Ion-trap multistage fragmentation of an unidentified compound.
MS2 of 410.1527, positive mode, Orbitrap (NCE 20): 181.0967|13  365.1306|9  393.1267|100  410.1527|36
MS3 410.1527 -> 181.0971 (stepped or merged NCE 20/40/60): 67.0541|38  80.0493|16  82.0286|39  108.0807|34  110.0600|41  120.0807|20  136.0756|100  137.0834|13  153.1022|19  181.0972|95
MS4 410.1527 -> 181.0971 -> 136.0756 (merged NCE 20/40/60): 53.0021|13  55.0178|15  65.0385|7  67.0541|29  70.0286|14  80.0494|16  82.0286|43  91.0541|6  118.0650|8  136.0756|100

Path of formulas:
C22H24N3O3S+ -(C13H11NOS)-> C9H13N2O2+ -(CH3NO)-> C8H10NO+
Anyone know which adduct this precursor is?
[M+H]+
What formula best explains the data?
C22H23N3O3S
Identify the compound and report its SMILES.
O=C(N)C1CCN(C2CC(=O)N(c3ccccc3Sc3ccccc3)C2=O)CC1
